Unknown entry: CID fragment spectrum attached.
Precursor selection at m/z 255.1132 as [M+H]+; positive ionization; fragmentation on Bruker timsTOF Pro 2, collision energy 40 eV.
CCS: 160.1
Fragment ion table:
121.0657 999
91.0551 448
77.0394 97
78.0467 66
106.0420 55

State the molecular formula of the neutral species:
C15H14N2O2
Elucidated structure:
COc1cccc(Cn2ccc(C)c(C#N)c2=O)c1
